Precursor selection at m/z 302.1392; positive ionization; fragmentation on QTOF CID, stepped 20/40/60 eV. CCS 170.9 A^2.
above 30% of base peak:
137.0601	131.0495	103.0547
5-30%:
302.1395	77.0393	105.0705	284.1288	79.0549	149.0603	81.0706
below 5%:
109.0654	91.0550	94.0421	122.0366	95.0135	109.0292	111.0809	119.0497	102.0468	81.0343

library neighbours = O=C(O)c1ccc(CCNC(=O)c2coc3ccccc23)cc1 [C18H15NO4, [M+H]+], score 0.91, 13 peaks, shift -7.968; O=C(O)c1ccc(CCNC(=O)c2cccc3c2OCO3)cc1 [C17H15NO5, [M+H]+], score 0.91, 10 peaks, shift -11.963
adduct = [M+H]+
formula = C17H19NO4
smiles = CC(C)c1occc1C(=O)NCCc1ccc(C(=O)O)cc1
